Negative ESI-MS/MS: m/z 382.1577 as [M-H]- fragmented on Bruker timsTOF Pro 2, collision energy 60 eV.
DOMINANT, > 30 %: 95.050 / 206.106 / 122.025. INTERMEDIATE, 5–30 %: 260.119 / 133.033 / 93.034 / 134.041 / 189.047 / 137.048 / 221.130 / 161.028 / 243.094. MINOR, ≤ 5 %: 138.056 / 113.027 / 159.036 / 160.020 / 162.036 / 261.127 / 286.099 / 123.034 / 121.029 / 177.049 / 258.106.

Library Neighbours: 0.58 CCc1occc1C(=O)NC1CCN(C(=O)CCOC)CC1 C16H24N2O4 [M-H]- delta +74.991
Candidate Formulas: C23H26ClNO2 (-0.6 ppm), C21H22FN3O3 (+1.2 ppm), C11H20F3N9O3 (+2.2 ppm), C13H27ClFN7OS (-5.4 ppm); 83 CHNOPSFCl formulas within 10 ppm
Formula: C21H22FN3O3
Fragments: 206.106 C11H14N2O2-; 189.047 C10H6FN2O-; 137.048 C7H7NO2-; 134.041 C8H5FN-; 133.033 C8H4FN-; 122.025 C6H4NO2-; 95.050 C6H7O-; 93.034 C6H5O-
Smiles: Fc1ccc2c(C(=O)N3CCC(NC(=O)c4cc(C)oc4C)CC3)c[nH]c2c1
